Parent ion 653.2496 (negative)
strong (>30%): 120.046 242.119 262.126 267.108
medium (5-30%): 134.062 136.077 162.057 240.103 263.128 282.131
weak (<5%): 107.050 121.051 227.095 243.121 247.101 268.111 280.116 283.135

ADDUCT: [2M-H]-
FORMULA: C16H19F2NO4
SMILES: COc1ccc(C(NC(=O)C2CCC(F)(F)CC2)C(=O)O)cc1
NAME: 2-[(4,4-difluorocyclohexyl)formamido]-2-(4-methoxyphenyl)acetic acid
INSTRUMENT: Bruker timsTOF Pro 2
COLLISION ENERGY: 60 eV
CCS: 253.0
